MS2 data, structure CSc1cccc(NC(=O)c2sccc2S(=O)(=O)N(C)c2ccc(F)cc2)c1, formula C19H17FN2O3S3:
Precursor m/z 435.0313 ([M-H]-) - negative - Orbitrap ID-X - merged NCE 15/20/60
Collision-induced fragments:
58.9956 : 3 | 64.9697 : 3 | 82.9956 : 23 | 134.0408 : 6 | 146.9574 : 16 | 191.0205 : 11 | 206.0434 : 100 | 270.0052 : 42 | 435.0304 : 4
